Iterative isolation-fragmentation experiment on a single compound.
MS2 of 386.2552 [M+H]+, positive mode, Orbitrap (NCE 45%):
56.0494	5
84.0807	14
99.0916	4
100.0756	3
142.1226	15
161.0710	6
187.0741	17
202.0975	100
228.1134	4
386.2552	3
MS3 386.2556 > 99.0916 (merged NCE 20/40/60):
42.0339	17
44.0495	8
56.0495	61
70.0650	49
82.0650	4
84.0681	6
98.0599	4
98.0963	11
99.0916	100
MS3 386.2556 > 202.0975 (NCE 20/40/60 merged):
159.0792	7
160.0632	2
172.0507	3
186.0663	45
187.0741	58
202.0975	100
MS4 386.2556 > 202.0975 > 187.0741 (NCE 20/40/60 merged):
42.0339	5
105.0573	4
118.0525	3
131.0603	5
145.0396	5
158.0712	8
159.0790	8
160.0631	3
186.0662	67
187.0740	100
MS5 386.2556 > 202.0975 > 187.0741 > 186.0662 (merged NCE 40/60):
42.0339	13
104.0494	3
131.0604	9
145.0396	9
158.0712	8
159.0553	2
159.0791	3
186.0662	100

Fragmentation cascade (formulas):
C21H32N5O2+ -(C16H21N3O2)-> C5H11N2+
C21H32N5O2+ -(C10H20N2O)-> C11H12N3O+ -(CH3)-> C10H9N3O+ -(H)-> C10H8N3O+
1. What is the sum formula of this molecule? C21H31N5O2
2. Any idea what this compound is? 5-methoxy-4-(4-{[4-(propan-2-yl)morpholin-2-yl]methyl}piperazin-1-yl)quinazoline
3. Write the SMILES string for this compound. COc1cccc2ncnc(N3CCN(CC4CN(C(C)C)CCO4)CC3)c12
